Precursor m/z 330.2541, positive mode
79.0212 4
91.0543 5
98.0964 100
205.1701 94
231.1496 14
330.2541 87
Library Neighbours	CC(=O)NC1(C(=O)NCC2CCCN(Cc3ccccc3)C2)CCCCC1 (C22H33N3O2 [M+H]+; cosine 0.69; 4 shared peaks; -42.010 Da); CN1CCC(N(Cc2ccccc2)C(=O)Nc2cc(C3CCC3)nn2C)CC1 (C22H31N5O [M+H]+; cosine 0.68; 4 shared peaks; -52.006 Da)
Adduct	[M+H]+
Formula	C20H31N3O
Fragments	231.1496 C14H19N2O+, 205.1701 C13H21N2+, 98.0964 C6H12N+, 91.0543 C7H7+
Smiles	O=C(NC1CCCCC1)N(Cc1ccccc1)CC1CCNCC1
Instrument	Orbitrap ID-X
Collision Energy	NCE 20%
